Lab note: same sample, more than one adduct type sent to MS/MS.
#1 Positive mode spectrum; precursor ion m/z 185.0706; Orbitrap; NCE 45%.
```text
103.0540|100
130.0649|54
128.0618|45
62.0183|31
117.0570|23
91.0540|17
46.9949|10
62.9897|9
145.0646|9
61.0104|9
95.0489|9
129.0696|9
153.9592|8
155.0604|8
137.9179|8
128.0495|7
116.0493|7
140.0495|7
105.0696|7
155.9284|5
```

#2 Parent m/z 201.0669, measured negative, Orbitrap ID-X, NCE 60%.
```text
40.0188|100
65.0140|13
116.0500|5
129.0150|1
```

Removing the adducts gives 202.0739 from 185.0706 as [M+H-H2O]+, 202.0742 from 201.0669 as [M-H]-.
{"formula": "C11H10N2O2", "fragments": "from the [M-H]- precursor, 65.0140 C3HN2-", "smiles": "Cc1ccccc1-c1cc(C(=O)O)[nH]n1", "name": "3-(2-methylphenyl)-1H-pyrazole-5-carboxylic acid"}
